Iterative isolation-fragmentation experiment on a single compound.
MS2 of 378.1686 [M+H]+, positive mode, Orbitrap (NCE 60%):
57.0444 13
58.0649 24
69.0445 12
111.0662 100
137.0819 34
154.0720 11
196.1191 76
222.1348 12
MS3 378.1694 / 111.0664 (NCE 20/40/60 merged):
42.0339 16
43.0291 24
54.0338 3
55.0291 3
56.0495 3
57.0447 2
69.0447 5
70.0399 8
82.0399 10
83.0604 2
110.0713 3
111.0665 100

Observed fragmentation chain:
C18H25ClN5O2+, minus C14H18ClNO2 gives C4H7N4+
{"formula": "C18H24ClN5O2", "smiles": "CC(C)NC(=O)c1nnc(N2CCC(Oc3ccccc3Cl)CC2)n1C"}
